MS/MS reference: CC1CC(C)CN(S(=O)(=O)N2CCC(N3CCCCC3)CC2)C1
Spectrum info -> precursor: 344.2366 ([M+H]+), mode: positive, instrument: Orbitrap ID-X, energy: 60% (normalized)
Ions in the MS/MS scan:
mz_values: [42.034, 44.049, 55.054, 82.065, 83.085, 84.080, 105.033, 110.096, 112.112, 131.085, 137.071, 148.042, 167.154, 174.091, 177.069, 231.116]
intensity_values: [118, 154, 433, 258, 241, 872, 120, 133, 931, 1000, 503, 164, 111, 192, 126, 157]
ann: ["C2H4N+", "C2H6N+", "C4H7+", "C5H8N+", "C6H11+", "C5H10N+", null, "C7H12N+", "C7H14N+", null, null, "C5H10NO2S+", "C10H19N2+", null, "C6H13N2O2S+", "C10H19N2O2S+"]
